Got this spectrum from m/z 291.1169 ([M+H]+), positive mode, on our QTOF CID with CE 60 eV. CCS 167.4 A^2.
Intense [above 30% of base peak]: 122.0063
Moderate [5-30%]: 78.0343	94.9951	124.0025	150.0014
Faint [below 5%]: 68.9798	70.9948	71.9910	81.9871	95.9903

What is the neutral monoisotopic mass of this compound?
290.1089
Write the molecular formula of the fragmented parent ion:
C15H19N2O2S+
What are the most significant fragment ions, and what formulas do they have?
150.0014 C7H4NOS+, 122.0063 C6H4NS+
Note: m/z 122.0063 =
C6H4NS+
Name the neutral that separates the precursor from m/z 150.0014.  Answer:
C8H15NO
Assigned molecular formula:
C15H18N2O2S
Rings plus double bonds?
8
Which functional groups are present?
amide; thiophene
Please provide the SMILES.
Cc1onc(-c2cccs2)c1C(=O)NC1CC(C)(C)C1
